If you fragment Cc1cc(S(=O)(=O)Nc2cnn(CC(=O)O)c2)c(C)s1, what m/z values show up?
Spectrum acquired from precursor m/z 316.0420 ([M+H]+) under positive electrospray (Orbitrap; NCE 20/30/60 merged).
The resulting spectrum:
       mz    height     label
-----------------------------
  58.0284      0.31
  67.0538      0.06
  68.0366      0.03   C3H4N2+
  69.0443      0.06   C3H5N2+
  76.0389      0.03
  86.0232      0.14
  95.0486      0.03
  96.0552      0.07   C4H6N3+
  97.0630      0.05   C4H7N3+
  98.0180      0.03    C5H6S+
 111.0258      0.08    C6H7S+
 112.0501      0.23  C4H6N3O+
 127.0207      0.04
 135.0549      0.03
 140.0451      1.00 C5H6N3O2+
 141.0529      0.04 C5H7N3O2+
 158.9929      0.03  C6H7OS2+
 174.9880      0.06 C6H7O2S2+
 270.0366      0.14 C10H12N3O2S2+
 316.0420      0.22 C11H14N3O4S2+
